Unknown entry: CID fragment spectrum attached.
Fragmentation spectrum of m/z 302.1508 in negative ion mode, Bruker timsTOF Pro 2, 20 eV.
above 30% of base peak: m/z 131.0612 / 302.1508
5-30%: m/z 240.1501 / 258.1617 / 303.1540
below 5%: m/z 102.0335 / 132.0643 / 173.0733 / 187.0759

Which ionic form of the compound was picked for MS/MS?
[M-H]-
What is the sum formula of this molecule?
C16H21N3O3
Propose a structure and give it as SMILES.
OC(=O)CN(CC(C)(C)C)C(=O)c1nn(C)c2ccccc12
Name:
2-[N-(2,2-dimethylpropyl)-1-(1-methyl-1H-indazol-3-yl)formamido]acetic acid
